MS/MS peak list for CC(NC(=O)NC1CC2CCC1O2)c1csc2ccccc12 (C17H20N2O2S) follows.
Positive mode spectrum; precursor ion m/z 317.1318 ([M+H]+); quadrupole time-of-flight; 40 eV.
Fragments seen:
79.0548 5 C6H7+
96.0812 3 C6H10N+
97.0653 6 C6H9O+
114.0919 16 C6H12NO+
117.0704 5
128.0625 22
161.0424 100 C10H9S+
Collision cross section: 169.9
